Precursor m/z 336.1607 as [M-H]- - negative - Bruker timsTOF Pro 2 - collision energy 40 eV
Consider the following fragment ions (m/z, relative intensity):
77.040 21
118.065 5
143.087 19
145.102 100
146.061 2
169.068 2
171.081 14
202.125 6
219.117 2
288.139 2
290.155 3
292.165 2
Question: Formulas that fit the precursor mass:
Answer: C21H23NO3 (+0.5 ppm), C11H21F2N7O3 (+1.7 ppm), C14H28FN3OS2 (+6.5 ppm); 37 CHNOPSFCl formulas within 10 ppm
Question: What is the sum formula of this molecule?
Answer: C21H23NO3
Question: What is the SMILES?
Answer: CN(Cc1ccc(C(=O)O)cc1)C(=O)Cc1ccc2c(c1)CCCC2
